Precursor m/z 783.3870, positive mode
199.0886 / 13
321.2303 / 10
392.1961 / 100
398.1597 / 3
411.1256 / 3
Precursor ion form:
[2M+H]+
Neutral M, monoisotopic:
391.1896
Neutral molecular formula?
C23H25N3O3
Formula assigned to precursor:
C46H51N6O6+
Annotated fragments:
392.1961 C23H26N3O3+; 199.0886 C12H11N2O+
Molecular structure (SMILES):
COc1cc2c(cc1OC)CN(C(=O)c1c(C)nn(-c3ccccc3)c1C)CC2
Which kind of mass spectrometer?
Bruker timsTOF Pro 2
Energy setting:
20/40/60 eV combined
Collision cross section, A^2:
277.4
